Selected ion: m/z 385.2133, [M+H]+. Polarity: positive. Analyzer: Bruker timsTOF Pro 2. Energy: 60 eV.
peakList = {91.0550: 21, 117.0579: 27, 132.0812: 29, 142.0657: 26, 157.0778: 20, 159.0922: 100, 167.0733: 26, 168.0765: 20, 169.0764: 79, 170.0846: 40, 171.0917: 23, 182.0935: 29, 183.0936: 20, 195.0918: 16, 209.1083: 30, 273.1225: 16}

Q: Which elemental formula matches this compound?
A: C22H28N2O4
Q: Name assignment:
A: rac-1-(oxolan-3-yl)propan-2-yl (2R,3R)-2-[1-(2-methylphenyl)-1H-pyrazol-5-yl]oxolane-3-carboxylate
Q: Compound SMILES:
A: Cc1ccccc1-n1nccc1C1OCCC1C(=O)OC(C)CC1CCOC1
